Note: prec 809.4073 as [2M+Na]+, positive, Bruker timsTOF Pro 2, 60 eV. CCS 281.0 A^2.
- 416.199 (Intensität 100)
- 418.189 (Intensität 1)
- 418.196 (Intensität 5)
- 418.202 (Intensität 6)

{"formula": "C20H31N3O3S"}
